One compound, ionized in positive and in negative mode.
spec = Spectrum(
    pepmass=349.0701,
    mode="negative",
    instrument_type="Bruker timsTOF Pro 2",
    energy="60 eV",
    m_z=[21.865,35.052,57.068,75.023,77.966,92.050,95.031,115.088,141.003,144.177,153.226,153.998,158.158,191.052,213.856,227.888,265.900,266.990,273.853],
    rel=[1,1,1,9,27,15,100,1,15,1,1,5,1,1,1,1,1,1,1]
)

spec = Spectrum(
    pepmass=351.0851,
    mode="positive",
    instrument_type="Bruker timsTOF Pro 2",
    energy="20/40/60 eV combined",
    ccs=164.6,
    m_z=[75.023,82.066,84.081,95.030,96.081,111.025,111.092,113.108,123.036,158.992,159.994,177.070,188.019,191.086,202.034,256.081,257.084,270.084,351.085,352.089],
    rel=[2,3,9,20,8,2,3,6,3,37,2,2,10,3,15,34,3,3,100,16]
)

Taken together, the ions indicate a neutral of 350.0774 from 349.0701 as [M-H]-; 350.0778 from 351.0851 as [M+H]+.
FORMULA	C13H19FN2O4S2
FRAGMENTS	from the [M+H]+ precursor, 256.081 C12H15FNO2S+, 202.034 C8H9FNO2S+, 158.992 C6H4FO2S+, 95.030 C6H4F+, 84.081 C5H10N+
SMILES	CS(=O)(=O)NCC1CCCCN1S(=O)(=O)c1ccccc1F
